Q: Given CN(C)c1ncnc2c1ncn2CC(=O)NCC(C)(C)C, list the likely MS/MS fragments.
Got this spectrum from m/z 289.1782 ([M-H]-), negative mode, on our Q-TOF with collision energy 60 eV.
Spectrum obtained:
105.0334:100 117.0201:7[C5HN4-] 119.0348:3[C5H3N4-] 132.0440:69 146.0466:2[C6H4N5-] 147.0547:7 162.0773:18[C7H8N5-]
CCS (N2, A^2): 176.1
